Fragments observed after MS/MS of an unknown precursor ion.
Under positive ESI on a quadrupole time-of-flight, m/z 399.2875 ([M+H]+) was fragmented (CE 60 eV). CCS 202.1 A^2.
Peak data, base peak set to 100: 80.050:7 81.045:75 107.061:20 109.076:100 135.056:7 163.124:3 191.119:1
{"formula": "C22H34N6O", "smiles": "CCn1cc(CN2CCCN(C(=O)c3cnn(CC(C)C)c3C3CC3)CC2)cn1"}
